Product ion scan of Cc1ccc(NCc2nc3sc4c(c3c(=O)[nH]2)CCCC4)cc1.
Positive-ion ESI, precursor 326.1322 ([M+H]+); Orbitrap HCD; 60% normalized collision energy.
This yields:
326.132 / 3 "C18H20N3OS+"
219.058 / 26 "C11H11N2OS+"
216.059 / 12 "C11H10N3S+"
202.032 / 7 "C11H8NOS+"
192.047 / 10
177.048 / 100 "C9H9N2S+"
176.053 / 5
161.005 / 3
160.021 / 6
144.068 / 7
143.060 / 3
133.010 / 3
83.085 / 5
55.054 / 5 "C4H7+"
43.018 / 3
